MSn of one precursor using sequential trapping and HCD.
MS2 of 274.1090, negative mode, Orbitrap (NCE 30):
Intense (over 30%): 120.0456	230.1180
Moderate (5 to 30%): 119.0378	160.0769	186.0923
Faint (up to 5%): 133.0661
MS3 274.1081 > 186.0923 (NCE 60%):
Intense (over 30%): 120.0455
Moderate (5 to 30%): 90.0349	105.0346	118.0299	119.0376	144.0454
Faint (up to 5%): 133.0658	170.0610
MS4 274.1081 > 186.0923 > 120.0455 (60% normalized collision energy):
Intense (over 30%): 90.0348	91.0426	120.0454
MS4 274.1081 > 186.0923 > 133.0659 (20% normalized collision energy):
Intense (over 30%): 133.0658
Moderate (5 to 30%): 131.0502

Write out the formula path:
C15H16NO4- -(C3H4O3)-> C12H12NO- -(C5H6)-> C7H6NO-
C15H16NO4- -(C3H4O3)-> C12H12NO- -(C3H3N)-> C9H9O-
1. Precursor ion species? [M-H]-
2. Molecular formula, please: C15H17NO4
3. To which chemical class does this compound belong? Benzoyl derivatives
4. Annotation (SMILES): O=Cc1ccc(NC2CC(=O)OC2C=CC(C)O)cc1
5. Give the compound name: Obscurolide A2
